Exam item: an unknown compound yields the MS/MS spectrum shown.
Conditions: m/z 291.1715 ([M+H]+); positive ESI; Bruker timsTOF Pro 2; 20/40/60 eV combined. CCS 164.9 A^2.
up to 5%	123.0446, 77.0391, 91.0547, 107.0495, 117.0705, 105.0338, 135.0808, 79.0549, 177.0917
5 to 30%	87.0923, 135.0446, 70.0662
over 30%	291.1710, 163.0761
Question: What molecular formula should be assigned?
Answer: C16H22N2O3
Question: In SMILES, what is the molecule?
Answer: NC1CCN(C(=O)CCc2ccc3c(c2)OCCCO3)C1
